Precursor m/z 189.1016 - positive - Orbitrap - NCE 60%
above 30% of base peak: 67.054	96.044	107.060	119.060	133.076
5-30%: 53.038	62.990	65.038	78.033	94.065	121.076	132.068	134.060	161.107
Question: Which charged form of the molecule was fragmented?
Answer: [M+H-H2O]+
Question: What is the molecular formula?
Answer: C11H14N2O2
Question: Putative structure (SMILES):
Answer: O=C(O)C1CCCN(c2ccccn2)C1
